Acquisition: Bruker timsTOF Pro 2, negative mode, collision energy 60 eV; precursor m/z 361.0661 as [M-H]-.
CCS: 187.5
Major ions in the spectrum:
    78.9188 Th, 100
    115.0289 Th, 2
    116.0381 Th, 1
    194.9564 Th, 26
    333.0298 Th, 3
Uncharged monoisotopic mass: 362.0742. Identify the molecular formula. C16H19BrN4O. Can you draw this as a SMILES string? O=C(NC1CCN(C2CC2)CC1)c1n[nH]c2ccc(Br)cc12.
